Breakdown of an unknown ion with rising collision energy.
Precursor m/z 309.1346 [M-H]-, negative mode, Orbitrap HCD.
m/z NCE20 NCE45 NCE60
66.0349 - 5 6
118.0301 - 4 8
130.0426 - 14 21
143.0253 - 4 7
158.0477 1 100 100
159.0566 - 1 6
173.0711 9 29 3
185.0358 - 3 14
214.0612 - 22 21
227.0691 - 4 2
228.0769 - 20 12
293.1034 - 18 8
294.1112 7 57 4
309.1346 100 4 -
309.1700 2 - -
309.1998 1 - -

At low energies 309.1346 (C17H17N4O2-) dominates the spectrum; 158.0477 (C9H6N2O-) does so at high energies.
fragments	294.1112 C16H14N4O2-; 293.1034 C16H13N4O2-; 228.0769 C12H10N3O2-; 214.0612 C11H8N3O2-; 185.0358 C10H5N2O2-; 173.0711 C10H9N2O-; 158.0477 C9H6N2O-
formula	C17H18N4O2
smiles	COc1ccc(-c2[nH]ncc2C(=O)NCCn2cccc2)cc1
